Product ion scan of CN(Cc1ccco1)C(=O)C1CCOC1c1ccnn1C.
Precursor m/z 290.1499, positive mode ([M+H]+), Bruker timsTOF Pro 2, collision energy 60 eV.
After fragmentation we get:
Strong [>30%] at m/z 81.034, 95.061.
Medium [5-30%] at m/z 83.061, 151.088, 123.056, 109.077.
Weak [<5%] at m/z 111.056, 109.040, 96.045, 107.061, 94.065, 80.050.
CCS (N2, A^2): 165.3
